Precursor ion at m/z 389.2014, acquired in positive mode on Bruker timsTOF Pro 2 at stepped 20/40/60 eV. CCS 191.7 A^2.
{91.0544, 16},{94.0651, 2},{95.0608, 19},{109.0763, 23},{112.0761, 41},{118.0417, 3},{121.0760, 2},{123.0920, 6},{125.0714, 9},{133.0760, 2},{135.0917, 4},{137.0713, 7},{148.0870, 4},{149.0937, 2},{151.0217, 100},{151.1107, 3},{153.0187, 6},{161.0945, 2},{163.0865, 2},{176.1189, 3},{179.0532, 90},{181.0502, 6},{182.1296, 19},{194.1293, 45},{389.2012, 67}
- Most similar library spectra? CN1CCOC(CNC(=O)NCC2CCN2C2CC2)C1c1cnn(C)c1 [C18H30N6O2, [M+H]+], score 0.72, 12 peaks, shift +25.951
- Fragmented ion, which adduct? [M+H]+
- Which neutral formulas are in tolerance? C20H28N4O2S (+2.1 ppm), C10H26F2N10O2S (+3.2 ppm), C17H34F2O3S2 (+6.1 ppm); 85 CHNOPSFCl formulas within 10 ppm
- Formula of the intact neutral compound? C20H28N4O2S
- Calc. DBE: 9
- Assigned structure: C(NC(=O)c1ccccc1CSCC)C1OCCN(C)C1c1cnn(C)c1
